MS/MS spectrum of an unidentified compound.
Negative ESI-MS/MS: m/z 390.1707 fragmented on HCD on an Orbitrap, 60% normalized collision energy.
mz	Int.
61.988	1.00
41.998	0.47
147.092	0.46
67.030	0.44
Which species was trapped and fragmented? [M+Cl]-
Elemental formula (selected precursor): C19H25ClN5O2-
Annotate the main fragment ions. 147.092 C9H11N2-, 67.030 C3H3N2-, 41.998 CNO-
Any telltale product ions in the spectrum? 41.998 = cyanate
Formula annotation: C19H25N5O2
Canonical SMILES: Cc1nc(C2CC2)nc(C)c1C(=O)NC1CC(Cn2cccn2)CC1O
